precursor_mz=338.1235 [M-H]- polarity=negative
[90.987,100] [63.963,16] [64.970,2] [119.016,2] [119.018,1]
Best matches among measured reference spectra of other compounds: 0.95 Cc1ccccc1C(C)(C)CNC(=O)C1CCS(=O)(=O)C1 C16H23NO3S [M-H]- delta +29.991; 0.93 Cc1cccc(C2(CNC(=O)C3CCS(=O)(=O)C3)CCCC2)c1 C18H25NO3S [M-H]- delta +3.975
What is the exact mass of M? 339.1304
Which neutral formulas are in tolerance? C11H21F4NO6 (+0.8 ppm), C17H22FNO3S (+1.0 ppm), C11H21N3O9 (+8.8 ppm); 50 CHNOPSFCl formulas within 10 ppm
Candidate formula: C17H22FNO3S
Annotation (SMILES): O=C(NCC1(c2ccc(F)cc2)CCCC1)C1CCCS1(=O)=O
Which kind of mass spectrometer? Bruker timsTOF Pro 2
Collision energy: 60 eV
Collision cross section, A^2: 178.5
